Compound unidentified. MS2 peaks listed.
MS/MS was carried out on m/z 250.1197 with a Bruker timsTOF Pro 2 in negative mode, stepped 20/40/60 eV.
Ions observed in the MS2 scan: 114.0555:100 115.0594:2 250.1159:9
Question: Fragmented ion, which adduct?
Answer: [M-H]-
Question: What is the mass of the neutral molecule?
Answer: 251.1270
Question: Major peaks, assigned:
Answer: 114.0555 C5H8NO2-
Question: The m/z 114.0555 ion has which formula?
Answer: C5H8NO2-
Question: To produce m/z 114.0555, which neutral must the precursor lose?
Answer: C7H8N2O
Question: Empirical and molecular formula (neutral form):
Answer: C12H17N3O3
Question: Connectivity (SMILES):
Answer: Cn1ccc(CCC(=O)N2CCCC2C(=O)O)n1
